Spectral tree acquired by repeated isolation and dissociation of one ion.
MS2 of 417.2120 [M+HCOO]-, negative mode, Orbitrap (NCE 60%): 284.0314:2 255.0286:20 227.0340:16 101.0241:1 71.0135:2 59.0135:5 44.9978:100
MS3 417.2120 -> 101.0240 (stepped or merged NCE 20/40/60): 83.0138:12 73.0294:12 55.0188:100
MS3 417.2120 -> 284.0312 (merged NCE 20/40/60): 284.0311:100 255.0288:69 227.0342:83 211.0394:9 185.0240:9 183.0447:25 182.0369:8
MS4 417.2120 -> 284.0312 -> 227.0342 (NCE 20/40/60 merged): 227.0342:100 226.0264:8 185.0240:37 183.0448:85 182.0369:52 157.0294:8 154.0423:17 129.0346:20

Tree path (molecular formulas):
C20H33O9- -(C16H28O6)-> C4H5O3-
Q: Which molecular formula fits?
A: C19H32O7
Q: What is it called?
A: Megastigm-5-en-4-one 9-glucoside
Q: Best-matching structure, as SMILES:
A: CC1=C(CCC(C)OC2OC(CO)C(O)C(O)C2O)C(C)(C)CCC1=O
Q: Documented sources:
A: Lamium album
